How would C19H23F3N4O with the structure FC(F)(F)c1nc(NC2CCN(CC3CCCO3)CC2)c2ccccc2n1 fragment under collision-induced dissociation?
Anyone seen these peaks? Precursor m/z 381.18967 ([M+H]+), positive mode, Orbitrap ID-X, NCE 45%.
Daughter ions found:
ion 43.01791: 8 <C2H3O+>
ion 44.04955: 3 <C2H6N+>
ion 55.05427: 5 <C4H7+>
ion 57.06990: 3 <C4H9+>
ion 67.05420: 8 <C5H7+>
ion 70.06509: 13 <C4H8N+>
ion 84.08076: 18 <C5H10N+>
ion 85.06477: 17 <C5H9O+>
ion 98.09642: 17 <C6H12N+>
ion 114.09140: 18 <C6H12NO+>
ion 124.11213: 26 <C8H14N+>
ion 126.09136: 4 <C7H12NO+>
ion 140.10711: 3 <C8H14NO+>
ion 168.13845: 100 <C10H18NO+>
ion 252.07470: 7 <C12H9F3N3+>
ion 280.10604: 13 <C14H13F3N3+>
